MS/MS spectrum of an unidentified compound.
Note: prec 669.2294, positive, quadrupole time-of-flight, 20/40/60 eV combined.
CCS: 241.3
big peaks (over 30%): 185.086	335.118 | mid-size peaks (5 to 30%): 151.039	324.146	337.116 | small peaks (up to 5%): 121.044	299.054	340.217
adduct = [2M+H]+
formula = C15H18N4O3S
smiles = COc1cccc(C(=O)N2CCN(c3nnc(C)s3)CC2)c1O
